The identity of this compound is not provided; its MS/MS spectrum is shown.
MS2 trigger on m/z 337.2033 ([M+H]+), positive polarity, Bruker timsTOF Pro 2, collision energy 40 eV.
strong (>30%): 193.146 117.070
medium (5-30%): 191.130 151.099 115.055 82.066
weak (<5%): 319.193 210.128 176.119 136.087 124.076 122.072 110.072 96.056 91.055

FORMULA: C20H24N4O
SMILES: O=C(C1Cc2ccccc2C1)N1CCC(c2nncn2C2CC2)CC1
